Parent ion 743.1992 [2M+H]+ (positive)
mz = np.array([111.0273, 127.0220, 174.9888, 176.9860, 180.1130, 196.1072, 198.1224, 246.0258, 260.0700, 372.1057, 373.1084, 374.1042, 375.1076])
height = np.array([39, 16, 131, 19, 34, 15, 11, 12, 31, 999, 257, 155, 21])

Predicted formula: C15H21N3O4S2
In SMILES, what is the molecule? O1CCN(S(=O)(=O)c2cc(C)sc2C)CC1c1nnc(C(C)C)o1
Instrument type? Bruker timsTOF Pro 2
Collision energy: 20/40/60 eV combined
Collision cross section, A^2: 262.1
